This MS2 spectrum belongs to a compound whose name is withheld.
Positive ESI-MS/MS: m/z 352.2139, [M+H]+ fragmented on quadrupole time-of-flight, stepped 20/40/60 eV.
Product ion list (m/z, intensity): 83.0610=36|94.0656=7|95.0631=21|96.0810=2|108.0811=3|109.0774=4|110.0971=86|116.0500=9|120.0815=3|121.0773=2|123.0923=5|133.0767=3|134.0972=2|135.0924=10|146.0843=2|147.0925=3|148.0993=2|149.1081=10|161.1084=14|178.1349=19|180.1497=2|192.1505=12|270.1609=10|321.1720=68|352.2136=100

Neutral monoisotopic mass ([M+H]+): 352.2139 - 1.0073 = 351.2066 Da
How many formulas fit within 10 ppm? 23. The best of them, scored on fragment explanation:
C17H26FN5O2 -1.2 ppm, 70%
C20H25N5O +2.0 ppm, 91%
C18H30N3O2P -2.7 ppm, 76%
C15H25F4N5 +5.7 ppm, 82%
Selected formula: C20H25N5O (error +2.0 ppm, RDBE 11).
Fragment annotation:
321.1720 C19H21N4O+, loss of methylamine (CH5N)
178.1349 C10H16N3+, loss of C10H10N2O
161.1084 C10H13N2+, loss of C10H13N3O
110.0971 C7H12N+, loss of C13H14N4O
83.0610 C4H7N2+, loss of C16H19N3O
Substructures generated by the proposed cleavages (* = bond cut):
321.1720 *CCCC(CNC(=O)Cc1ccc(C#N)cc1)C(*)c1cncn1C
178.1349 *C1CCCN(C)C1c1cncn1C
110.0971 *CC1CCCN(C)C1*
83.0610 *c1cncn1C
It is 2-(4-cyanophenyl)-N-{[(2R,3S)-1-methyl-2-(1-methyl-1H-imidazol-5-yl)piperidin-3-yl]methyl}acetamide, C20H25N5O; SMILES string CN1CCCC(CNC(=O)Cc2ccc(C#N)cc2)C1c1cncn1C.
